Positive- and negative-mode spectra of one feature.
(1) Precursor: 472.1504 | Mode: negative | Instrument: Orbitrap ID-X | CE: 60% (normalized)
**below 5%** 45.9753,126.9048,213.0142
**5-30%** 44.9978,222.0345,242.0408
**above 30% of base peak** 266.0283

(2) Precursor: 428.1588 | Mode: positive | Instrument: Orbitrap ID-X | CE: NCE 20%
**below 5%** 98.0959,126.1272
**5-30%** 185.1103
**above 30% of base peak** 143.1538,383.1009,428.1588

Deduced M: 427.1522 from 472.1504 as [M+HCOO]-, 427.1515 from 428.1588 as [M+H]+.
Formula	C18H23F6N3S
Fragments	from the [M+HCOO]- precursor, 242.0408 C9H6F6N-, 213.0142 C8H3F6-
Smiles	CN(C)C1CCCCC1NC(=S)NCc1cc(C(F)(F)F)cc(C(F)(F)F)c1
